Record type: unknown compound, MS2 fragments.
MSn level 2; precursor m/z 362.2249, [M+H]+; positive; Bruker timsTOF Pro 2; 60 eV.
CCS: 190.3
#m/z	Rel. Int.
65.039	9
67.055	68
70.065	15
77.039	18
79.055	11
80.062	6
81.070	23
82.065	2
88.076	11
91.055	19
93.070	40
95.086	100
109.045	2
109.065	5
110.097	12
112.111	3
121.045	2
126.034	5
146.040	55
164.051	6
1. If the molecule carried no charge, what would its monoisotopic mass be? 361.2166
2. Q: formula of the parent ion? C20H29FN3O2+
3. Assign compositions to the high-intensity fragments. 146.040 C9H5FN+; 95.086 C7H11+; 67.055 C5H7+
4. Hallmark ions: 91.055 = benzyl/tropylium; 77.039 = phenyl; 70.065 = pyrrolinium (proline/pyrrolidine immonium)
5. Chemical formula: C20H28FN3O2
6. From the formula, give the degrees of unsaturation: 8
7. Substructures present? tertiary amine, urea, benzene ring, morpholine, pyrrolidine, aryl fluoride
8. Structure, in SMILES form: O=C(NCC(c1ccccc1F)N1CCOCC1)N1CCC(C2CC2)C1
